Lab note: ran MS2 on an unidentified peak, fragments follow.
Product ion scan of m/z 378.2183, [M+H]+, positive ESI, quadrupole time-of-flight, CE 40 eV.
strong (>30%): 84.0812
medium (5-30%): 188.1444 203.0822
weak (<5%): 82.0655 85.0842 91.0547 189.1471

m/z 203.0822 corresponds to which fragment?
C11H11N2O2+
What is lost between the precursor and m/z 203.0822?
C12H17N
Suggest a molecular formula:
C23H27N3O2
Structure, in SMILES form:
CCn1c(CN2CCCC2CCc2ccccc2)nc2cc(C(=O)O)ccc21
